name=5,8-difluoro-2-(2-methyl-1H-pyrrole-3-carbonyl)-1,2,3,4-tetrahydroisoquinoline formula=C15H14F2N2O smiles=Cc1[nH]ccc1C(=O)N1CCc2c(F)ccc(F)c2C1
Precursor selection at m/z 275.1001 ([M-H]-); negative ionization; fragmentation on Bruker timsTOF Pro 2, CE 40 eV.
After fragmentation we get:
# ProductMz	relative abundance	ion
148.0568	71	C9H7FN-
139.0355	20	C8H5F2-
135.0552	10	C7H7N2O-
126.0353	19	C9H4N-
113.0207	38	C6H3F2-
105.0465	12
93.0147	17	C6H2F-
80.0507	100	C5H6N-
